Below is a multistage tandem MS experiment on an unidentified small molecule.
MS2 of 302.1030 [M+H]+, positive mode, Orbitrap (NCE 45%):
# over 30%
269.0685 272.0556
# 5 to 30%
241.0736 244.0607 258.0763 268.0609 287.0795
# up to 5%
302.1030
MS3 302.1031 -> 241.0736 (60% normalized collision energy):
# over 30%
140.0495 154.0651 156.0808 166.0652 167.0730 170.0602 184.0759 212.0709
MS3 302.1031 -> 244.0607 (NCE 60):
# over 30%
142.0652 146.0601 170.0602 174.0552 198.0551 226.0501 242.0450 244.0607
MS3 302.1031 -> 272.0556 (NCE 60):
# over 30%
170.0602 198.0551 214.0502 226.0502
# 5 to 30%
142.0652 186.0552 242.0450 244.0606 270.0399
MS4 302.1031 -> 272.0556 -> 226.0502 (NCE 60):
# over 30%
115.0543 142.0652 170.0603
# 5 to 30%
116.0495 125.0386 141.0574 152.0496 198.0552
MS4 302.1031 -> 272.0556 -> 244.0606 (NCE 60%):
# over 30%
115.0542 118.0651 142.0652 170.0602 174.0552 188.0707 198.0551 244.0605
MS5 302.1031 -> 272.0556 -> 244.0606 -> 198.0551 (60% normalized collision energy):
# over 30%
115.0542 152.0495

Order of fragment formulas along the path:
C16H16NO5+ -(C2H5O2)-> C14H11NO3+
C16H16NO5+ -(C3H6O)-> C13H10NO4+
C16H16NO5+ -(C2H6)-> C14H10NO5+ -(CH2O2)-> C13H8NO3+
C16H16NO5+ -(C2H6)-> C14H10NO5+ -(CO)-> C13H10NO4+ -(CH2O2)-> C12H8NO2+
formula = C16H15NO5
name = 1,5-dihydroxy-2,3-dimethoxy-10-methyl-9-acridone
smiles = COc1cc2c(c(O)c1OC)c(=O)c1cccc(O)c1n2C
main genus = Glycosmis
